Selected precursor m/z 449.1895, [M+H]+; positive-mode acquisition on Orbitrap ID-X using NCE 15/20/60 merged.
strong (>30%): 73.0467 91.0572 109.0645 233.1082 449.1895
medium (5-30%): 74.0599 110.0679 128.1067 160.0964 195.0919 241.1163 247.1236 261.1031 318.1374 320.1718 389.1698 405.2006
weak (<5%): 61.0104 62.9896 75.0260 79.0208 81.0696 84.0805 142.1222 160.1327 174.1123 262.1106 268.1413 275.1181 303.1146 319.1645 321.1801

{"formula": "C25H28N2O4Si", "name": "Karenitecin", "smiles": "CCC1(O)C(=O)OCc2c1cc1n(c2=O)Cc2c-1nc1ccccc1c2CC[Si](C)(C)C"}
